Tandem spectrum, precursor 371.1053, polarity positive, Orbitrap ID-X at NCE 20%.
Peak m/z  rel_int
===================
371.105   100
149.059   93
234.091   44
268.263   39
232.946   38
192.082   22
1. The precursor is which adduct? [M+H]+
2. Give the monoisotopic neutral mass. 370.0987
3. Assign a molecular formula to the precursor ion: C19H19N2O4S+
4. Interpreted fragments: 234.091 C16H12NO+
5. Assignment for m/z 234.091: C16H12NO+
6. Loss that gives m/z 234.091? C3H7NO3S
7. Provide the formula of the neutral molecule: C19H18N2O4S
8. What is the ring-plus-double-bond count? 12
9. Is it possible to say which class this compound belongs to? Benzenesulfonamides
10. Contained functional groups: amide; sulfonamide; benzene ring
11. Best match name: Parecoxib
12. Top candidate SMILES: CCC(=O)NS(=O)(=O)c1ccc(-c2c(-c3ccccc3)noc2C)cc1
